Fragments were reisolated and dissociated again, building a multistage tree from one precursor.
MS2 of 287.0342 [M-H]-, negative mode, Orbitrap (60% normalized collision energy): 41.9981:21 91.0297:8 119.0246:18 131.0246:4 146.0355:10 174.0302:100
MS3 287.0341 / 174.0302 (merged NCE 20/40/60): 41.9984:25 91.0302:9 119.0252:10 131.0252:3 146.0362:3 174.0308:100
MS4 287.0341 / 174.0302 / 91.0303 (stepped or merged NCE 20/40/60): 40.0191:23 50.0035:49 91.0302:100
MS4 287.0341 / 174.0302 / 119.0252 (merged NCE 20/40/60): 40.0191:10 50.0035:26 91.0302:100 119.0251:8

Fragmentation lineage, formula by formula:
C13H8ClN4O2-, minus C5H4ClN gives C8H4N3O2-, minus C3HNO2 gives C5H3N2-
C13H8ClN4O2-, minus C5H4ClN gives C8H4N3O2-, minus C2HNO gives C6H3N2O-
{"formula": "C13H9ClN4O2", "smiles": "O=c1[nH]c2ccc(NC(=O)c3ccncc3Cl)cc2[nH]1"}
